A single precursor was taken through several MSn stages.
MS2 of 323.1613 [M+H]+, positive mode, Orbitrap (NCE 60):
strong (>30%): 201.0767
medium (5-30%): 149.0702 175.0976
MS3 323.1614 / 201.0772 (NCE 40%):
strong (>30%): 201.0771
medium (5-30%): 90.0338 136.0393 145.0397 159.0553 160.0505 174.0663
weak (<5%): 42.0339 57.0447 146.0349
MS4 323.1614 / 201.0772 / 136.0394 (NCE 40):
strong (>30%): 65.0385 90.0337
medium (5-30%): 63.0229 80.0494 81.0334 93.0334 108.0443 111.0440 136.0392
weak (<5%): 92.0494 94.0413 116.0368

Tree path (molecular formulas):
C17H19N6O+, minus C7H10N2 gives C10H9N4O+
Top-ranked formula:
C17H18N6O
What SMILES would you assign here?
CC(C)c1ncncc1C(=O)Nc1cccc(-c2nncn2C)c1
